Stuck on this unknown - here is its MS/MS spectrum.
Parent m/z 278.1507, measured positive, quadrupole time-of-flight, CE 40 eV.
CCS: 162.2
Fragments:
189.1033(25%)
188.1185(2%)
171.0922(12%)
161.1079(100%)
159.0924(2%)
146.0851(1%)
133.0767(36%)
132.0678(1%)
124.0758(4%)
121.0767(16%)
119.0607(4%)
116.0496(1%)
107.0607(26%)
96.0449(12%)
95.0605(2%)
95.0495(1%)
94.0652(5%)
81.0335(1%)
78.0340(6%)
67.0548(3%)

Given [M+H]+, one obtains M = 278.1507 - 1.0073 = 277.1434 Da.
Neutral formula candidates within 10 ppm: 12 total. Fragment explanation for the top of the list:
C14H19N3O3 +2.8 ppm, 93%
C12H16FN7 -6.1 ppm, 81%
C8H20N7O2P +6.5 ppm, 35%
Discriminating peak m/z 189.1033: C14H19N3O3 explains as C11H13N2O+; C12H16FN7 has no candidate.
With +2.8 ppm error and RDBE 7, C14H19N3O3 fits the fragments better than the alternatives.
Fragment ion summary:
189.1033 C11H13N2O+, loss of C3H7NO2
171.0922 C11H11N2+, loss of C3H9NO3
161.1079 C10H13N2+, loss of C4H7NO3
133.0767 C8H9N2+, loss of C6H11NO3
121.0767 C7H9N2+, loss of C7H11NO3
107.0607 C6H7N2+, loss of C8H13NO3
96.0449 C5H6NO+, loss of C9H14N2O2
94.0652 C6H8N+, loss of C8H12N2O3
78.0340 C5H4N+, loss of C9H16N2O3
This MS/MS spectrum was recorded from O=C(O)CCNC(=O)C1CCCN(c2ccccn2)C1, which has the formula C14H19N3O3.
Stereochemistry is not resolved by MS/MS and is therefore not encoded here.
